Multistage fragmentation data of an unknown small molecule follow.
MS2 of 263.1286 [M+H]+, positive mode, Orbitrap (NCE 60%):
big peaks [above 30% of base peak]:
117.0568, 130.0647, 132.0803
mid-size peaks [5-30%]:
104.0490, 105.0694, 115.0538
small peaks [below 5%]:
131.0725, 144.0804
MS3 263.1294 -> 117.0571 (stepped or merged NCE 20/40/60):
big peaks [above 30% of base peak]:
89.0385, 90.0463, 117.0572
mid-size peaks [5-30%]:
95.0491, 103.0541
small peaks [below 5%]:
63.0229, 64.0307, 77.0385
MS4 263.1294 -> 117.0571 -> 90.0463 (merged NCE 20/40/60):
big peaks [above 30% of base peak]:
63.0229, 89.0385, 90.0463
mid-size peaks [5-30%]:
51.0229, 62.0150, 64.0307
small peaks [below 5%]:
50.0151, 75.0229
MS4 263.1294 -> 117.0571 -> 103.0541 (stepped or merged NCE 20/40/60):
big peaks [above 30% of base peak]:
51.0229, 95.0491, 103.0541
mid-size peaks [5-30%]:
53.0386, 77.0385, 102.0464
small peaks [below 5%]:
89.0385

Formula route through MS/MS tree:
C16H15N4+ -(C8H8N3)-> C8H7N+ -(CHN)-> C7H6+
C16H15N4+ -(C8H8N3)-> C8H7N+ -(N)-> C8H7+
What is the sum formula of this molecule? C16H14N4. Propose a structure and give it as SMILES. N#Cc1cccc(N2CCC=C(c3ccncc3)C2)n1.
